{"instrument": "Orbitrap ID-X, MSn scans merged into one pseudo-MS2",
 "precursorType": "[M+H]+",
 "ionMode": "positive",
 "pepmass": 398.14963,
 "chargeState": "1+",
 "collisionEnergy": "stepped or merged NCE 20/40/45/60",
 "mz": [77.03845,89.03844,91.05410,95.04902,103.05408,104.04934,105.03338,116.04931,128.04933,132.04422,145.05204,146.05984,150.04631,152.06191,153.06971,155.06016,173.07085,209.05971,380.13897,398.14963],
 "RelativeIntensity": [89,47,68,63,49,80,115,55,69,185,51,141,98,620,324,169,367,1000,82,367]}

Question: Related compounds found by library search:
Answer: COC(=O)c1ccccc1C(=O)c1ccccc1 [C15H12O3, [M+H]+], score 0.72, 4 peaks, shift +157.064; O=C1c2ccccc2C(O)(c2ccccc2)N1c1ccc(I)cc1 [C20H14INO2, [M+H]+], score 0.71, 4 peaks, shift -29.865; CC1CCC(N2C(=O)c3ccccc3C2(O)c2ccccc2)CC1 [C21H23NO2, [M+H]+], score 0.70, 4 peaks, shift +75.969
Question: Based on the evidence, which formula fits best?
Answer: C24H19N3O3
Question: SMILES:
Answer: Cn1nc(CNC(=O)c2ccccc2C(=O)c2ccccc2)c2ccccc2c1=O
